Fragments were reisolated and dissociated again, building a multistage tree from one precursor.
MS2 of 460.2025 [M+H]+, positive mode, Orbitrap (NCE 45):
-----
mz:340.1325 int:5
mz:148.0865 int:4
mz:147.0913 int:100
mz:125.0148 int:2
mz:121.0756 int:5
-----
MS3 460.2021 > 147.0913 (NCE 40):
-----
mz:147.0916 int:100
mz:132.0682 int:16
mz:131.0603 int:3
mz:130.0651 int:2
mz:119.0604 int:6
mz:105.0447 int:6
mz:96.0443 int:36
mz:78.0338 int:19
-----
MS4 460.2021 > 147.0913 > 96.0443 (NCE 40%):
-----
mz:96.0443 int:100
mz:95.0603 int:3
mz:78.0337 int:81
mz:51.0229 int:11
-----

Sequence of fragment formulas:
C25H27ClN7+ -(C16H16ClN5)-> C9H11N2+
formula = C25H26ClN7
class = Piperazines
smiles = Clc1ccc(Cc2nc3nc4c(c(N5CCN(c6ccccn6)CC5)n3n2)CCCC4)cc1
name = 1-{2-[(4-CHLOROPHENYL)METHYL]-5H,6H,7H,8H-[1,2,4]TRIAZOLO[3,2-B]QUINAZOLIN-9-YL}-4-(PYRIDIN-2-YL)PIPERAZINE
